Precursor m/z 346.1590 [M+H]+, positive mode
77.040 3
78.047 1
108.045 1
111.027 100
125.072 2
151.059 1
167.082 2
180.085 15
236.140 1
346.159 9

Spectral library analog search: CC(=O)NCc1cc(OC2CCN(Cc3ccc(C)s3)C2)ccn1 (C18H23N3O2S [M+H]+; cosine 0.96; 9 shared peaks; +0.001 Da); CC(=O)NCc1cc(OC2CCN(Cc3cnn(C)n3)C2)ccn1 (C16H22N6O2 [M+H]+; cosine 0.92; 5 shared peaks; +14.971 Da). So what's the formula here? C18H23N3O2S. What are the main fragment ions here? 180.085 C10H14NS+, 111.027 C6H7S+, 77.040 C6H5+. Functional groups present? amide, tertiary amine, pyridine, pyrrolidine, thiophene. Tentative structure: CC(=O)NCc1cc(OC2CCN(Cc3sccc3C)C2)ccn1. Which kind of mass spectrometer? Bruker timsTOF Pro 2. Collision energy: stepped 20/40/60 eV. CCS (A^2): 174.9.
